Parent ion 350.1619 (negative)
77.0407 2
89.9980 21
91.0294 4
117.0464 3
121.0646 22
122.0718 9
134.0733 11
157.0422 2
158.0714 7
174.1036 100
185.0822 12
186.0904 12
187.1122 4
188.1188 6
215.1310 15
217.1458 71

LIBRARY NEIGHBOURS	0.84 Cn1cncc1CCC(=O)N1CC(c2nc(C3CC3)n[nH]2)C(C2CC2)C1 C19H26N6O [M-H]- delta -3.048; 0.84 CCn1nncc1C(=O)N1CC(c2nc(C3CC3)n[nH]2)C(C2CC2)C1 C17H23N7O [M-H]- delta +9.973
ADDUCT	[M-H]-
NEUTRAL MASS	351.1695
FORMULA	C19H21N5O2
FRAGMENTS	217.1458 C12H17N4-; 215.1310 C12H15N4-; 185.0822 C10H9N4-; 174.1036 C10H12N3-; 158.0714 C9H8N3-; 134.0733 C7H8N3-; 121.0646 C8H9O-; 89.9980 C5NO-
SMILES	Cc1oc(C#N)cc1C(=O)N1CC(c2nc(C3CC3)n[nH]2)C(C2CC2)C1
INSTRUMENT	Bruker timsTOF Pro 2
COLLISION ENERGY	60 eV
CCS	200.2
